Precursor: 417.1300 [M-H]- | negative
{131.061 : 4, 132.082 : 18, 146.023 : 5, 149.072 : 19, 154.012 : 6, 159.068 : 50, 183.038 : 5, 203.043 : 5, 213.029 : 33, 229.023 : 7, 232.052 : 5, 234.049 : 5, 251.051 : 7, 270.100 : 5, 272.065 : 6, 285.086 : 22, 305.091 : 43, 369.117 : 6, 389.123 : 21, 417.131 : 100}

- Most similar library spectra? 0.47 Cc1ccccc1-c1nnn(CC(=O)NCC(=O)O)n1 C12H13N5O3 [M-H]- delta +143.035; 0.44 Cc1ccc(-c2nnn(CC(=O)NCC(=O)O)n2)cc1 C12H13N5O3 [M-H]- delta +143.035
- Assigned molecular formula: C19H17F3N6O2
- What's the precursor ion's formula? C19H16F3N6O2-
- Major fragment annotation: 270.100 C13H12N5O2-, 229.023 C9H4F3N2O2-, 213.029 C9H4F3N2O-, 183.038 C8H5F2N2O-, 159.068 C8H7N4-
- Structure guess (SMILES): c1(NC(=O)CNC(=O)C(C)n2nnc(-c3ccc(C)cc3)n2)ccc(F)c(F)c1F
- Which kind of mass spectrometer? Bruker timsTOF Pro 2
- Energy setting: 20 eV
- CCS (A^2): 197.2
